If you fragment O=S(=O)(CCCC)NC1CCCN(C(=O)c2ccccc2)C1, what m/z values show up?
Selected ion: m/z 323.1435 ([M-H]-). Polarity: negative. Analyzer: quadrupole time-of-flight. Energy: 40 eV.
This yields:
161.040: 100.0 | 136.041: 73.4 | 146.002: 71.1 | 64.970: 56.3 [HO2S-] | 277.086: 47.7 | 185.017: 4.1
Collision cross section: 186.7
